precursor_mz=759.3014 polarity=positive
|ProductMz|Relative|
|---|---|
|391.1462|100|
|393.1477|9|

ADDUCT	[2M+Na]+
NEUTRAL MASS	368.1558
FORMULA	C21H24N2O2S
INSTRUMENT	Bruker timsTOF Pro 2
COLLISION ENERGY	40 eV
CCS	271.4
